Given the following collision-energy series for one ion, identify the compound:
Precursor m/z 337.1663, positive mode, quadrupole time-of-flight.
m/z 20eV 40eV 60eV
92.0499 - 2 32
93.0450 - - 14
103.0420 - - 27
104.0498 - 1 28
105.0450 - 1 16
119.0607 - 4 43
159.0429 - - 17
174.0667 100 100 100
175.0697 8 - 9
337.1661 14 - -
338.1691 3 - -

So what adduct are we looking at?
[M+H]+
Formula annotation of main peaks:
174.0667 C9H8N3O+; 159.0429 C10H7O2+; 104.0498 C7H6N+; 103.0420 C7H5N+; 93.0450 C5H5N2+
Formula:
C19H20N4O2
SMILES:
c1cccn1-c1c(C(=O)N2CCC(Oc3ccccc3)C2)cnn1C
